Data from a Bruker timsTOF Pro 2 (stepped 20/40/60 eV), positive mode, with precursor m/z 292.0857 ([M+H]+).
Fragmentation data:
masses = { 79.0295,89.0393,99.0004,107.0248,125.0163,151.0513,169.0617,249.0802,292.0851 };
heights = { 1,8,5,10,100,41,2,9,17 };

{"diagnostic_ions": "125.0163 = chlorobenzyl", "formula": "C14H14ClN3O2", "rdbe": "9", "groups": "amide; benzene ring; imidazole; aryl chloride", "name": "N-[(4-chlorophenyl)methyl]-5H,6H,8H-imidazo[2,1-c][1,4]oxazine-2-carboxamide", "smiles": "O=C(NCc1ccc(Cl)cc1)c1cn2c(n1)COCC2"}
